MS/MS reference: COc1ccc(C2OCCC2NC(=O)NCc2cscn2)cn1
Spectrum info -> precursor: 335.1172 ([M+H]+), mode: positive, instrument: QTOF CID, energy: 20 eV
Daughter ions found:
large, > 30 % at m/z 195.113 [C10H15N2O2+] 221.093 [C11H13N2O3+] 335.117 [C15H19N4O3S+] 115.033 [C4H7N2S+].
medium, 5–30 % at m/z 141.012 [C5H5N2OS+] 98.006 [C4H4NS+] 226.064 [C9H12N3O2S+] 177.102 [C10H13N2O+] 178.087 [C10H12NO2+].
small, ≤ 5 % at m/z 165.103 [C9H13N2O+] 117.029.
